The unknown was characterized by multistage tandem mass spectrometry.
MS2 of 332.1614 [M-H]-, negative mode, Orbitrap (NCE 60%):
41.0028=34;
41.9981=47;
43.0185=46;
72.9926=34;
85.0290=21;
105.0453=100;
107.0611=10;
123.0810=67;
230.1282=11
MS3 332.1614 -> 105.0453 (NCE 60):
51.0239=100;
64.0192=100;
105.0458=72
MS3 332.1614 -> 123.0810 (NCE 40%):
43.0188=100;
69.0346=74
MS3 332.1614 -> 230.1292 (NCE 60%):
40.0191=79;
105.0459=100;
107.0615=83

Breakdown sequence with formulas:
C17H22N3O4- -(C11H17NO4)-> C6H5N2-
C17H22N3O4- -(C9H11N3O3)-> C8H11O-
C17H22N3O4- -(C4H6O3)-> C13H16N3O-
1. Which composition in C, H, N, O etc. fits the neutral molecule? C17H23N3O4
2. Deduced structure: O=C(O)C1CCC(C2CCN(C(=O)c3cnc4n3CCC4)CC2)O1
